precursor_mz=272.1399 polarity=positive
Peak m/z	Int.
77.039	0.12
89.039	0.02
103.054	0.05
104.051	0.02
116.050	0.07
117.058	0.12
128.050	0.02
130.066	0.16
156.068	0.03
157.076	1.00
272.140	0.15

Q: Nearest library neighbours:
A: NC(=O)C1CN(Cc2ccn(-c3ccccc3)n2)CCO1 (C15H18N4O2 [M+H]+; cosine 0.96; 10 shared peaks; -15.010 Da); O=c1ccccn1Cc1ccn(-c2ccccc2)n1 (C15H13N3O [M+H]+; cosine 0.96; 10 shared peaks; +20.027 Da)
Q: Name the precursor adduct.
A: [M+H]+
Q: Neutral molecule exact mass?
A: 271.1321
Q: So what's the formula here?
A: C15H17N3O2
Q: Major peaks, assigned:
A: 157.076 C10H9N2+; 77.039 C6H5+
Q: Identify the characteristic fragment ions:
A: 77.039 = phenyl
Q: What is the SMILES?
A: O=C(O)C1CCN(Cc2ccn(-c3ccccc3)n2)C1
Q: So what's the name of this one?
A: 1-[(1-phenyl-1H-pyrazol-3-yl)methyl]pyrrolidine-3-carboxylic acid
Q: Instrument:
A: Bruker timsTOF Pro 2
Q: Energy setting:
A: stepped 20/40/60 eV
Q: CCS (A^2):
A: 165.2
